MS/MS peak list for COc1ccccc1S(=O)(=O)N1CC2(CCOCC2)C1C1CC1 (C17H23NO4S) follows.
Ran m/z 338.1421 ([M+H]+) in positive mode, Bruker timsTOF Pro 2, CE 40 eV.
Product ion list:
strong (>30%): 77.039 [C6H5+] 79.055 [C6H7+] 123.044 171.012 [C7H7O3S+]
medium (5-30%): 91.054 [C7H7+] 93.070 [C7H9+] 105.070 [C8H9+] 110.024
